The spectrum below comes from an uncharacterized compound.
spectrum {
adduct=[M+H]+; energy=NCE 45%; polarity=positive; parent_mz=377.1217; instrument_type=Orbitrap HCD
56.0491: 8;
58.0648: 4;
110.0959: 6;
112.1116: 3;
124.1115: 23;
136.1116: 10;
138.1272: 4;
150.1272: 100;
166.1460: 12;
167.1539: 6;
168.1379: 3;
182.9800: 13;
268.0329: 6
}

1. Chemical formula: C19H25BrN2O
2. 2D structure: O=C(CCc1ccccc1Br)N1CC(N2CC3CCCC3C2)C1
